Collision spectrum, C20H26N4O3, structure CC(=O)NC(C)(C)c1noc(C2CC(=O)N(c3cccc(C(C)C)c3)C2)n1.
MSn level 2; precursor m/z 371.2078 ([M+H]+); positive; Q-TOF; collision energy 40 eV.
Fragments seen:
106.0652: 110 "C7H8N+" / 118.0656: 104 "C8H8N+" / 132.0446: 167 "C8H6NO+" / 132.0812: 102 "C9H10N+" / 148.1126: 952 "C10H14N+" / 160.0763: 831 "C10H10NO+" / 202.1231: 1000 "C13H16NO+" / 270.1231: 143 "C15H16N3O2+" / 312.1709: 259 "C18H22N3O2+"
